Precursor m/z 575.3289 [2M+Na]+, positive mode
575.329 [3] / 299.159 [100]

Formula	C13H20N6O
Rdbe	7
Instrument	Bruker timsTOF Pro 2
Collision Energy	stepped 20/40/60 eV
Ccs	260.9
